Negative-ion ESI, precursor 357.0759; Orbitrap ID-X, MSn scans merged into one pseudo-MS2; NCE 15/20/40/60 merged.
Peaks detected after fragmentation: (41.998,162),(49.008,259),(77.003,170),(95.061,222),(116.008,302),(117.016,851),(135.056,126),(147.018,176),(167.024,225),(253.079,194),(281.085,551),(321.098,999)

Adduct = [M+Cl]-
Neutral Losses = ClH (hydrogen chloride) to 321.098
Formula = C12H14F4N4O2
Smiles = C1C(C(F)F)=NN(C(=O)Cn2nc(C)cc2C)C1(O)C(F)F
